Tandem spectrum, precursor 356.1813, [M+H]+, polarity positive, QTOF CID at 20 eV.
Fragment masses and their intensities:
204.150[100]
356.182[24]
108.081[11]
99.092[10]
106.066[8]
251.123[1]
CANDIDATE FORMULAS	C12H21F4N7O (-1.0 ppm), C25H22FN (+1.1 ppm), C15H20F3N7 (+2.2 ppm), C15H30ClNO6 (-6.0 ppm); 46 CHNOPSFCl formulas within 10 ppm
FORMULA	C15H20F3N7
FRAGMENTS	204.150 C12H18N3+, 108.081 C7H10N+, 106.066 C7H8N+, 99.092 C5H11N2+
SMILES	c1ncccc1C(C)N1CCN(Cc2nnnn2CC(F)(F)F)CC1
